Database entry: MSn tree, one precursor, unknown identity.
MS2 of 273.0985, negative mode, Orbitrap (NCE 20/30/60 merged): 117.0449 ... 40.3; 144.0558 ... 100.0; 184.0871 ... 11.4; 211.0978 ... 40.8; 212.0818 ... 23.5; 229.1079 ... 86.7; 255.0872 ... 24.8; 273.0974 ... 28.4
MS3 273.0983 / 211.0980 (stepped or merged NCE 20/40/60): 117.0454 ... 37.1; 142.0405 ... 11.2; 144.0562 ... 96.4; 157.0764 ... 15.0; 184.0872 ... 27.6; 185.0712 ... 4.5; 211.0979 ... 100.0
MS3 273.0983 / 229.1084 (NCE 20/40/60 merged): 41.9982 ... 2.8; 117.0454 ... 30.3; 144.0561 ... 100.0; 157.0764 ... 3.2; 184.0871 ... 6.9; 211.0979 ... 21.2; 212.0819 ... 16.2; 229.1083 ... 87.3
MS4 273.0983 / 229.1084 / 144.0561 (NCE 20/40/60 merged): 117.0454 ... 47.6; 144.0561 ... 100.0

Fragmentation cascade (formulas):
C13H13N4O3-, minus CH2O3 gives C12H11N4-
C13H13N4O3-, minus CO2 gives C12H13N4O-, minus C4H7NO gives C8H6N3-
Adduct: [M-H]-
Formula: C13H14N4O3
Smiles: NC(=O)CCC(Nc1ncnc2ccccc12)C(=O)O
